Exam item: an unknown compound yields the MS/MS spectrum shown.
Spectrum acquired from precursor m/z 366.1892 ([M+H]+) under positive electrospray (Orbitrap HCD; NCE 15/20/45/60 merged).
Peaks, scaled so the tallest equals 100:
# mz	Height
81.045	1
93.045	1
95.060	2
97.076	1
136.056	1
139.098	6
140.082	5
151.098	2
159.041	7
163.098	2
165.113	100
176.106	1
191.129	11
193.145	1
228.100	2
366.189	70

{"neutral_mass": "365.1827", "precursor_ion": "C18H23F3N5+", "fragments": "191.129 C10H15N4+; 165.113 C8H13N4+; 159.041 C8H6F3+; 139.098 C6H11N4+", "formula": "C18H22F3N5", "rdbe": "9", "groups": "tertiary amine, benzene ring, piperazine, pyrimidine, trifluoromethyl", "smiles": "CN(C)c1ccnc(N2CCN(Cc3ccccc3C(F)(F)F)CC2)n1"}
